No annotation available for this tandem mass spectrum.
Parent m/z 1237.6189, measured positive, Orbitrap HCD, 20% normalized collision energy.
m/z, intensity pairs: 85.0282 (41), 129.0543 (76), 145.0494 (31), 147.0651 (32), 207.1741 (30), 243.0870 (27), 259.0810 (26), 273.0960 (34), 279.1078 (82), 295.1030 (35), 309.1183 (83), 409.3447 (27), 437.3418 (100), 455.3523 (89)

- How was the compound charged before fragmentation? [M+H]+
- If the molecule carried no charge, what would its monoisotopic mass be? 1236.6139
- Determine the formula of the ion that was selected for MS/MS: C59H97O27+
- For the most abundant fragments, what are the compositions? 309.1183 C12H21O9+; 279.1078 C11H19O8+; 129.0543 C6H9O3+
- m/z 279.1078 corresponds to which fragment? C11H19O8+
- Seeing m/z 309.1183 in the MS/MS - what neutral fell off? C47H76O18
- Chemical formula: C59H96O27
- rdbe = 12
- How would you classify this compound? Terpene glycosides
- NP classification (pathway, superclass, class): Terpenoids / Triterpenoids / Oleanane triterpenoids
- Annotated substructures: ester, alcohol, glycoside
- What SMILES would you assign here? O=C(OC1OC(COC2OC(CO)C(OC3OC(C)C(O)C(O)C3O)C(O)C2O)C(O)C(O)C1O)C12CCC(C)(C)CC1C1=CCC3C4(C)CCC(OC5OCC(O)C(OC6OC(CO)C(O)C(O)C6O)C5O)C(C)(CO)C4CCC3(C)C1(C)CC2
- What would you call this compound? leiyemudanoside B
